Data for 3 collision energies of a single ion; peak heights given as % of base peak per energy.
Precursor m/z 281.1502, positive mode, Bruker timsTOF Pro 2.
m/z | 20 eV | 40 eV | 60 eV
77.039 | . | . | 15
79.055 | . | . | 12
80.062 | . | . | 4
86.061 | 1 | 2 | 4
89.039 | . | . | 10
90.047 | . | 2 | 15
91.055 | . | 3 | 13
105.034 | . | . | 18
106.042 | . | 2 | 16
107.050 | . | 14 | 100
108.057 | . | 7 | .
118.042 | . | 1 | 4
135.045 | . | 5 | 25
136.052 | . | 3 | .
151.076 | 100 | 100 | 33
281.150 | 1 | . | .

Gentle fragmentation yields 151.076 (C9H11O2+) as the main ion, while stronger fragmentation makes 107.050 (C7H7O+) the main ion.
1. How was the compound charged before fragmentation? [M+H]+
2. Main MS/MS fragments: 151.076 C9H11O2+; 135.045 C8H7O2+; 107.050 C7H7O+; 106.042 C7H6O+; 105.034 C7H5O+; 91.055 C7H7+; 90.047 C7H6+; 79.055 C6H7+
3. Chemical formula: C14H20N2O4
4. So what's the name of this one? N-[(3,4-dimethoxyphenyl)methyl]-4-hydroxypyrrolidine-2-carboxamide
5. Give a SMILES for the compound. COc1ccc(CNC(=O)C2CC(O)CN2)cc1OC
